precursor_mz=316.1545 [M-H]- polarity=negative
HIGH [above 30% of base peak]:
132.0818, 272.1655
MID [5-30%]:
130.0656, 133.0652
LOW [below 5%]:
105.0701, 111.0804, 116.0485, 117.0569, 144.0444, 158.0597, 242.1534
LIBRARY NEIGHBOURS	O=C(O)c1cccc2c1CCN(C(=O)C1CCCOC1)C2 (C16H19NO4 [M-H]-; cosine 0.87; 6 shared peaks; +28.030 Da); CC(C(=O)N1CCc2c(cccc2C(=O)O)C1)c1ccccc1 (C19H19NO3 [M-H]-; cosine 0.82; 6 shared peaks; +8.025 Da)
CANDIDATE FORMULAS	C8H21F2N7O4 (-1.7 ppm), C16H25F2NOS (-2.3 ppm), C18H23NO4 (-2.9 ppm), C10H25ClFN5O3 (-3.8 ppm), C11H23N7O2S (-5.1 ppm); 27 CHNOPSFCl formulas within 10 ppm
FORMULA	C18H23NO4
RDBE	8
SMILES	c12c(cccc1C(=O)O)CN(C(=O)C1CCCOC1CC)CC2
INSTRUMENT	Bruker timsTOF Pro 2
COLLISION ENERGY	40 eV
CCS	197.2
